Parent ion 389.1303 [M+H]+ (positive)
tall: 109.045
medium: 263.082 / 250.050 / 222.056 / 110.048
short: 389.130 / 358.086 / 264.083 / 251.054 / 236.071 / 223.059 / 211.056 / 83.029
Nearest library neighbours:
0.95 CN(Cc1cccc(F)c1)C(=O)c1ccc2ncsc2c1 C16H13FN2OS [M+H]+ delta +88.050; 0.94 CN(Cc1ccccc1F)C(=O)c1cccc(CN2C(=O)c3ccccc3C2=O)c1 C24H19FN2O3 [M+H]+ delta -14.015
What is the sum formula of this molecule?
C23H17FN2O3
Any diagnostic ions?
109.045 = fluorobenzyl
Molecular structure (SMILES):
N1(c2cccc(C(=O)N(C)Cc3cccc(F)c3)c2)C(=O)c2ccccc2C1=O
Instrument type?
Bruker timsTOF Pro 2
Energy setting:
40 eV
CCS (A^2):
194.3
